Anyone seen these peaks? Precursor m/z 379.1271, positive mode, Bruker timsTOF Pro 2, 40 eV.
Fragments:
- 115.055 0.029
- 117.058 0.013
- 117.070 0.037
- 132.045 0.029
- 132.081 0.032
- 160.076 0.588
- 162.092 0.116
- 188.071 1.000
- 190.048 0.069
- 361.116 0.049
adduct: [M+H]+
formula: C19H17F3N2O3
smiles: O(CC(F)(F)F)c1ccc(NC(=O)c2cccc(N3CCCC3=O)c2)cc1
name: 3-(2-oxopyrrolidin-1-yl)-N-[4-(2,2,2-trifluoroethoxy)phenyl]benzamide
